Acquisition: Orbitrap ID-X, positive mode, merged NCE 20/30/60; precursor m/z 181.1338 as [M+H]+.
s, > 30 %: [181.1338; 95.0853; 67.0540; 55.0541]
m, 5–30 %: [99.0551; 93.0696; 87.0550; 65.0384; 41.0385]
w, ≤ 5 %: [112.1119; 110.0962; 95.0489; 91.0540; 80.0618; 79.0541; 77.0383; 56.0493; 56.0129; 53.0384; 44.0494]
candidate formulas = C10H16N2O (+1.4 ppm), C7H17FN2O2 (-4.9 ppm)
formula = C10H16N2O
smiles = C1COC(NC(C2CC2)C2CC2)=N1
name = Rilmenidine
